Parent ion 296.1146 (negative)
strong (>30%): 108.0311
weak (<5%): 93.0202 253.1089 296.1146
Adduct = [M-H]-
Candidate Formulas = C15H23NOS2 (-0.8 ppm), C7H16F5N5O2 (-1.8 ppm), C14H19NO6 (+2.2 ppm), C15H15N5O2 (-2.4 ppm), C12H21F2NO3S (+2.9 ppm); 12 CHNOPSFCl formulas within 5 ppm
Formula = C15H15N5O2
Fragments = 108.0311 C3H2N5-
Smiles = c1ccc2c(c1)C(c1nc(-c3ncn[nH]3)no1)CC(C)(C)O2
Instrument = Orbitrap ID-X
Collision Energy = 20% (normalized)
